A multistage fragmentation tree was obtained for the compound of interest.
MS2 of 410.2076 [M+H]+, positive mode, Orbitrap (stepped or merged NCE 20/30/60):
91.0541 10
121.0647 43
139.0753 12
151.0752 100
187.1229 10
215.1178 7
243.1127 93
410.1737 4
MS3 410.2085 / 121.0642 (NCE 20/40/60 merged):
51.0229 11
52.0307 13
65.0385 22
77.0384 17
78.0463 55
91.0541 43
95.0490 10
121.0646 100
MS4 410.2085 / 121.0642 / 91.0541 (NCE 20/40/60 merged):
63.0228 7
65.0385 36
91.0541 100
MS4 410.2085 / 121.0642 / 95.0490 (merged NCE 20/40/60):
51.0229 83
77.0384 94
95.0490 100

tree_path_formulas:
C23H28N3O4+, minus C15H19N3O3 gives C8H9O+, minus CH2O gives C7H7+
C23H28N3O4+, minus C15H19N3O3 gives C8H9O+, minus C2H2 gives C6H7O+
Question: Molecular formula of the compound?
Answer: C23H27N3O4
Question: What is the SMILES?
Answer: COc1ccc(CNC(=O)c2ccc3c(c2)N(C)C(=O)C2CCCCN32)c(OC)c1
Question: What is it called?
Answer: N-[(2,4-DIMETHOXYPHENYL)METHYL]-5-METHYL-6-OXO-5H,6H,6AH,7H,8H,9H,10H-PYRIDO[1,2-A]QUINOXALINE-3-CARBOXAMIDE
